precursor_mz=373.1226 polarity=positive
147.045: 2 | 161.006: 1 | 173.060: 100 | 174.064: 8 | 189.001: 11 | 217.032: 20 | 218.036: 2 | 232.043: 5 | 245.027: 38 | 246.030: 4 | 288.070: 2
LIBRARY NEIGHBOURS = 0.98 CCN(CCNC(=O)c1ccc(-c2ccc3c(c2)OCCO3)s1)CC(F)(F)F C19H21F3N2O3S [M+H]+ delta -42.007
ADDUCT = [M+H]+
CANDIDATE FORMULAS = C19H20N2O4S (+2.5 ppm), C22H17ClN4 (+3.1 ppm), C14H27Cl2N2O3P (+4.5 ppm); 126 CHNOPSFCl formulas within 10 ppm
FORMULA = C19H20N2O4S
FRAGMENTS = 245.027 C13H9O3S+; 232.043 C12H10NO2S+; 217.032 C12H9O2S+; 189.001 C10H5O2S+
GROUPS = amide; lactam; benzene ring; piperazine; thiophene
SMILES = CC1(C)C(=O)NCCN1C(=O)c1ccc(-c2ccc3c(c2)OCCO3)s1
INSTRUMENT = Bruker timsTOF Pro 2
COLLISION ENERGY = 60 eV
CCS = 191.6
